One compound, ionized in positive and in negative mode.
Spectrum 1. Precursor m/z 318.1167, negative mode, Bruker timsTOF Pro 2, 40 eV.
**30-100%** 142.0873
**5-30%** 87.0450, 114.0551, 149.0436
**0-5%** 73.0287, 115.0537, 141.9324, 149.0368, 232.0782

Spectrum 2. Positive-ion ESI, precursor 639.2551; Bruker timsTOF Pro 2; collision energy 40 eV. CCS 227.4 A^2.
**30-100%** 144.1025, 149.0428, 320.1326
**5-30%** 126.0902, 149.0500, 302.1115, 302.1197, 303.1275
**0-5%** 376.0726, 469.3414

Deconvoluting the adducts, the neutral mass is 319.1240 from 318.1167 as [M-H]-, 319.1239 from 639.2551 as [2M+H]+.
1. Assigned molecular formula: C17H21NO3S
2. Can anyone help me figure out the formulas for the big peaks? from the [2M+H]+ precursor, 320.1326 C17H22NO3S+, 302.1197 C17H20NO2S+, 149.0428 C9H9S+, 144.1025 C7H14NO2+, 126.0902 C7H12NO+
3. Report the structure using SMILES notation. CC(CN(C(=O)C1SCCc2ccccc21)C1CC1)C(=O)O
4. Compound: 3-[N-cyclopropyl-1-(3,4-dihydro-1H-2-benzothiopyran-1-yl)formamido]-2-methylpropanoic acid
